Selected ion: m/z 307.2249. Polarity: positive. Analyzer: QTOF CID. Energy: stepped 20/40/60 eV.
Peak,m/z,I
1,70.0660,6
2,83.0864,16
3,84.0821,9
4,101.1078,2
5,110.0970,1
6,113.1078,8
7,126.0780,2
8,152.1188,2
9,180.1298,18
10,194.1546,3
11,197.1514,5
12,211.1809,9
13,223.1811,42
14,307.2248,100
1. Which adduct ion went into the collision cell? [M+H]+
2. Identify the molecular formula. C15H26N6O
3. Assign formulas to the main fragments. 223.1811 C13H23N2O+; 84.0821 C5H10N+; 83.0864 C6H11+
4. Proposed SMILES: C1(C(=O)NC2CCN(Cc3nnn(C)n3)CC2)CCCCC1
